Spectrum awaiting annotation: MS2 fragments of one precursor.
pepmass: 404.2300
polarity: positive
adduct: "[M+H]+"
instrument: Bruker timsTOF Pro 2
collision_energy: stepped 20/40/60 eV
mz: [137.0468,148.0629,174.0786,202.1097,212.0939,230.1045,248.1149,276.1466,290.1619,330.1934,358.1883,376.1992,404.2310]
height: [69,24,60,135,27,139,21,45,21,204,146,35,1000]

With [M+H]+ as the ion type, we get M = 404.2300 - 1.0073 = 403.2227.
Neutral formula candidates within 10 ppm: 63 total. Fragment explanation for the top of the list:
C17H30FN5O5 -0.9 ppm, 100%
C20H29N5O4 +1.9 ppm, 100%
C18H34N3O5P -2.2 ppm, 100%
C19H34ClN3O4 -2.6 ppm, 100%
C18H26FN9O -4.2 ppm, 95%
Result: C20H29N5O4 (+1.9 ppm, RDBE 9). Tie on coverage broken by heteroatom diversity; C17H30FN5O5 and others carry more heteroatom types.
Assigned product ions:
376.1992 C18H26N5O4+, loss of ethylene (C2H4)
358.1883 C18H24N5O3+, loss of ethanol (C2H6O)
330.1934 C17H24N5O2+, loss of C3H6O2
276.1466 C13H18N5O2+, loss of C7H12O2
230.1045 C11H12N5O+, loss of C9H18O3
202.1097 C10H12N5+, loss of C10H18O4
174.0786 C8H8N5+, loss of C12H22O4
Structural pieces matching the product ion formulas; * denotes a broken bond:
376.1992 *OC(=O)C1CCCN(c2ncnc3c2ncn3CC(CO)C2CCOC2)C1
358.1883 *C(=O)C1CCCN(c2ncnc3c2ncn3CC(CO)C2CCOC2)C1
330.1934 *C1CCCN(c2ncnc3c2ncn3CC(CO)C2CCOC2)C1
276.1466 *n1cnc2c(N3CCCC(C(=O)OCC)C3)ncnc21
Result: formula C20H29N5O4, SMILES C1OCCC1C(CO)Cn1cnc2c(N3CCCC(C(=O)OCC)C3)ncnc21
